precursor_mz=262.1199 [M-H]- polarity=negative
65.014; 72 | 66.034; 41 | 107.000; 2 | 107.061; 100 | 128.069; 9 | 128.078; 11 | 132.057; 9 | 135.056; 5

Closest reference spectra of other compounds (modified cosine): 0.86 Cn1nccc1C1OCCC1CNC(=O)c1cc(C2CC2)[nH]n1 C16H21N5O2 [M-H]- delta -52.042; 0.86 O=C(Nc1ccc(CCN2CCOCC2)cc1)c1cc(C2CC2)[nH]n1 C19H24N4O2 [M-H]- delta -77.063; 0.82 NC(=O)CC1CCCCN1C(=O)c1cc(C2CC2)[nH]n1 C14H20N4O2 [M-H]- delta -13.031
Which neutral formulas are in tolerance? C13H17N3O3 (+0.7 ppm), C11H19F2N3S (+1.5 ppm), C8H18ClN7O (+4.0 ppm), C12H22ClNO3 (-6.3 ppm); 12 CHNOPSFCl formulas within 10 ppm
Based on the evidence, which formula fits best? C13H17N3O3
Main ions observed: 135.056 C7H7N2O-, 132.057 C7H6N3-, 107.061 C6H7N2-, 66.034 C4H4N-, 65.014 C3HN2-
In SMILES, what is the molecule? c1(C(=O)N2CCC(C)(C(=O)O)C2)cc(C2CC2)[nH]n1
Structure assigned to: 1-(5-cyclopropyl-1H-pyrazole-3-carbonyl)-3-methylpyrrolidine-3-carboxylic acid
Instrument: Bruker timsTOF Pro 2
Collision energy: 60 eV
Collision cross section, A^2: 165.5
